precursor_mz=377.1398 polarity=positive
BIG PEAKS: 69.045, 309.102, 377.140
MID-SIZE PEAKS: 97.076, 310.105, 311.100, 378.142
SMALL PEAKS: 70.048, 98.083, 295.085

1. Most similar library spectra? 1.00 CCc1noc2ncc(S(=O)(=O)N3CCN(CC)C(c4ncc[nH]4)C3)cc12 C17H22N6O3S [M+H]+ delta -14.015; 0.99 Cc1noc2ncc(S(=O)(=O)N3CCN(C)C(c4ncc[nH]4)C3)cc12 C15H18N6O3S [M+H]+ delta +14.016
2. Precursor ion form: [M+H]+
3. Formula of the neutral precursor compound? C16H20N6O3S
4. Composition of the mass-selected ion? C16H21N6O3S+
5. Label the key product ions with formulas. 309.102 C13H17N4O3S+; 98.083 C5H10N2+; 97.076 C5H9N2+; 69.045 C3H5N2+
6. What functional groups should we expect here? tertiary amine; sulfonamide; pyridine; piperazine; imidazole
7. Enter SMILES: N1(S(=O)(=O)c2cnc3onc(CC)c3c2)CCN(C)C(c2ncc[nH]2)C1
8. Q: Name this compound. 4-({3-ethyl-[1,2]oxazolo[5,4-b]pyridin-5-yl}sulfonyl)-2-(1H-imidazol-2-yl)-1-methylpiperazine
9. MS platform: Bruker timsTOF Pro 2
10. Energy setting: 20 eV
11. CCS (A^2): 190.1
